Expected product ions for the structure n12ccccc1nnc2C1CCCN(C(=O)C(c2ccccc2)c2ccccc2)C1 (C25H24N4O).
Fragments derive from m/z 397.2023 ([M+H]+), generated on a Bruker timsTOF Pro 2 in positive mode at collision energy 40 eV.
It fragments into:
s (> 30 %): 167.086 [C13H11+] 174.103 [C10H12N3+] 203.130 [C11H15N4+]
m (5–30 %): 146.072 [C8H8N3+] 165.071 [C13H9+] 379.193 [C25H23N4+]
w (≤ 5 %): 134.072 [C7H8N3+] 152.063 166.078 [C13H10+] 172.088 [C10H10N3+] 186.104 [C11H12N3+] 201.114 [C11H13N4+]
